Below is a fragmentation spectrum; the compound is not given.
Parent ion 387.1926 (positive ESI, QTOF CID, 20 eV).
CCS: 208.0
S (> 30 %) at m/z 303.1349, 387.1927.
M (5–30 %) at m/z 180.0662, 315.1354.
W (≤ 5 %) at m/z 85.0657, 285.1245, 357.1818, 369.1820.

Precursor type [M+H]+; M(neutral) = 387.1926 - 1.0073 = 386.1853 Da.
A 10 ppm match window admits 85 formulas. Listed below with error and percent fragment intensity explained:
C14H26N8O3S +1.2 ppm, 99%
C21H26N2O5 +3.0 ppm, 99%
C19H28F2N2O2S +3.5 ppm, 99%
C11H24F2N8O5 +4.0 ppm, 93%
C13H30N4O7S +4.7 ppm, 93%
Result: C21H26N2O5 (+3.0 ppm, RDBE 10). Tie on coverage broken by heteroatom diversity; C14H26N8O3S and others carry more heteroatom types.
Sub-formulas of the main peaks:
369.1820 C21H25N2O4+, loss of water (H2O)
315.1354 C17H19N2O4+, loss of C4H8O
303.1349 C16H19N2O4+, loss of C5H8O
180.0662 C9H10NO3+, loss of C12H17NO2
Interpreted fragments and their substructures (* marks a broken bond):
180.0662 *C(=O)c1coc(C2CCOCC2)n1
Assigned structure Cc1cc(NC(=O)c2coc(C3CCOCC3)n2)ccc1OC1CCOCC1; molecular formula C21H26N2O5.
